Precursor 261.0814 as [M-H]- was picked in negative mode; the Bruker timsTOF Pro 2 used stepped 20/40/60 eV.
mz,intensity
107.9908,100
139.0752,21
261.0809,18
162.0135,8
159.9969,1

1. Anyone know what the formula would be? C12H14N4OS
2. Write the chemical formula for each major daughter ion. 162.0135 C7H4N3S-; 139.0752 C6H9N3O-; 107.9908 C5H2NS-
3. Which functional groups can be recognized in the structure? nitrile; thiophene
4. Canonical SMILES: CC(C)(C)c1nnc(NCc2cc(C#N)cs2)o1
